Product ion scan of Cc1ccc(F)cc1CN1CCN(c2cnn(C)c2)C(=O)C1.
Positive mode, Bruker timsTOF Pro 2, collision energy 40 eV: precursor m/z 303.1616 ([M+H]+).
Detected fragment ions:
123.061 100 (C8H8F+) / 103.055 12 / 110.072 7 / 124.088 6 / 77.039 6 (C6H5+) / 138.103 3 (C7H12N3+) / 151.098 3 (C7H11N4+) / 95.061 2
